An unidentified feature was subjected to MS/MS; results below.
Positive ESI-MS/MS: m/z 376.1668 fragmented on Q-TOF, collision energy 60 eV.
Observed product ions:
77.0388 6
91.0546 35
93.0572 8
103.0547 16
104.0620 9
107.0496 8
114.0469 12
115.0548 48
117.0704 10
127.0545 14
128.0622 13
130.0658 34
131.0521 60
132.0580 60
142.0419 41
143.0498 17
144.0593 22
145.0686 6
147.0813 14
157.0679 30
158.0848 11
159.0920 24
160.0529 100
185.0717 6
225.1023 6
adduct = [M+H]+
formula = C22H21N3O3
groups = amide, methoxy, benzene ring, pyrimidine
smiles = COc1ccc(C2CC2C(=O)Nc2ccc(Oc3nccc(C)n3)cc2)cc1
